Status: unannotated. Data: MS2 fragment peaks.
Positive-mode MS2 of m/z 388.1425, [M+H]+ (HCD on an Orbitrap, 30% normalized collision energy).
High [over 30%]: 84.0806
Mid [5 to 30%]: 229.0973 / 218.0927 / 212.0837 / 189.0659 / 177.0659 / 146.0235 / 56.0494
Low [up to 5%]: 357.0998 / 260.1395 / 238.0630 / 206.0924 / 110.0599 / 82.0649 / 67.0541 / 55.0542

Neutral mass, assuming [M+H]+: 388.1425 - 1.0073 = 387.1352 Da.
Accurate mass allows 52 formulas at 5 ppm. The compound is C20H22ClN3O3 (+0.7 ppm, 11 rings plus double bonds).
Observed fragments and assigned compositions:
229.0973 C13H13N2O2+, loss of C7H10ClNO
212.0837 C11H15ClNO+, loss of C9H8N2O2
177.0659 C9H9N2O2+, loss of C11H14ClNO
146.0235 C8H4NO2+, loss of C12H19ClN2O
84.0806 C5H10N+, loss of C15H13ClN2O3; tetrahydropyridinium (piperidine type)
Can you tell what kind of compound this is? N-phenylureas
Structure: CNC(=O)c1cccc(NC(=O)N2CCC(Oc3ccccc3Cl)CC2)c1 (C20H22ClN3O3).
